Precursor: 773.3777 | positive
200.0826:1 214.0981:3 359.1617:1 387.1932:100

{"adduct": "[2M+H]+", "neutral_mass": "386.1855", "formula": "C22H22N6O", "groups": "amide; benzene ring; pyridine; imidazole; pyrazole", "smiles": "CCc1c(C(=O)Nc2cccc(-c3nccn3CC)c2)cnn1-c1ccccn1", "instrument": "Bruker timsTOF Pro 2", "collision_energy": "60 eV", "ccs": "277.1"}
